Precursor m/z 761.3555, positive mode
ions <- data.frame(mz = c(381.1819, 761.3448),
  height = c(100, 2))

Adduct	[2M+H]+
Neutral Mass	380.1736
Formula	C22H24N2O4
Instrument	Bruker timsTOF Pro 2
Collision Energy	20 eV
Ccs	257.3
